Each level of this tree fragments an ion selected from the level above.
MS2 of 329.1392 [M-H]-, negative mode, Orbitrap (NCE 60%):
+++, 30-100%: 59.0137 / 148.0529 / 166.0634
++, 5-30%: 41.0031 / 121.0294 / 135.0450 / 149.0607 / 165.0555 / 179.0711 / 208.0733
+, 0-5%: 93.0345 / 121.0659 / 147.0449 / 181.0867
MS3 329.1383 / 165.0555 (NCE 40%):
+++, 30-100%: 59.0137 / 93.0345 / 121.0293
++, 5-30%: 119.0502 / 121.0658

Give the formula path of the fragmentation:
C19H21O5-, minus C10H12O2 gives C9H9O3-
Q: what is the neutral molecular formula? C19H22O5. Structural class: Benzenoids > Phenols > Methoxyphenols. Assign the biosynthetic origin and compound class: Shikimates and Phenylpropanoids > Diarylheptanoids > Linear diarylheptanoids. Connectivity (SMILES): c1cc(CCC(=O)OCCCc2ccc(O)c(OC)c2)ccc1O. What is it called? 3-(4-hydroxy-3-methoxyphenyl)propyl 3-(4-hydroxyphenyl)propanoate. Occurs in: Dendrobium plicatile.
